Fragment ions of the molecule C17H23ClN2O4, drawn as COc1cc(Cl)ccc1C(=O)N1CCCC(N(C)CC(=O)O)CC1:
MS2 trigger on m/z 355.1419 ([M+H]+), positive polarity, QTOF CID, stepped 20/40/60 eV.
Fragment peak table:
110.9999 8 C6H4Cl+
125.9870 9 C6H3ClO+
153.9820 2 C7H3ClO2+
169.0056 100 C8H6ClO2+
266.0944 27 C14H17ClNO2+
355.1424 9 C17H24ClN2O4+
